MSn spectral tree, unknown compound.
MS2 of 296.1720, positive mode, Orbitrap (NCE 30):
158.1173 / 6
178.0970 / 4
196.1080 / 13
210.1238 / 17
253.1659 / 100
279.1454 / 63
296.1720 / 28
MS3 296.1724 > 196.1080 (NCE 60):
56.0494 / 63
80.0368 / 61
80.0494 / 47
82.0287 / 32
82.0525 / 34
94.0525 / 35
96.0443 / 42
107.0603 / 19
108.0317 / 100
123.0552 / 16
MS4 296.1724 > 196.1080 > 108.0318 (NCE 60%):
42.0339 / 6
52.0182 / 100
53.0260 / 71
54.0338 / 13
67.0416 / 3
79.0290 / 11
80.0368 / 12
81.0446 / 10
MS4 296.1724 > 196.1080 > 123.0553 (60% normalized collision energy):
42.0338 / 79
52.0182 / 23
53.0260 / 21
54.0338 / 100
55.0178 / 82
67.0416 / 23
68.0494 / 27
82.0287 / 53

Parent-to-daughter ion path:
C13H22N5O3+ -(C4H8N2O)-> C9H14N3O2+ -(C4H10NO)-> C5H4N2O+
C13H22N5O3+ -(C4H8N2O)-> C9H14N3O2+ -(C3H7NO)-> C6H7N2O+
Adduct: [M+H]+
Molecular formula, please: C13H21N5O3
Predicted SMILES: COCc1nc(OC)cc(N2CCCN(C(N)=O)CC2)n1
